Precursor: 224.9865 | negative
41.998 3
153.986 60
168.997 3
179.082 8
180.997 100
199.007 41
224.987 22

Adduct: [M-H]-
Neutral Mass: 225.9945
Candidate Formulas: C5H2F4N4S (+0.6 ppm), C12H3ClN2O (+1.7 ppm), C9H4ClFN2O2 (-3.3 ppm); 8 CHNOPSFCl formulas within 5 ppm
Formula: C9H4ClFN2O2
Precursor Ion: C9H3ClFN2O2-
Fragments: 180.997 C8H3ClFN2-
Rdbe: 8
Groups: carboxylic acid, benzene ring, pyrimidine, aryl fluoride, aryl chloride
Smiles: O=C(O)c1ncc2cc(Cl)c(F)cc2n1
Instrument: Orbitrap ID-X
Collision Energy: 15% (normalized)
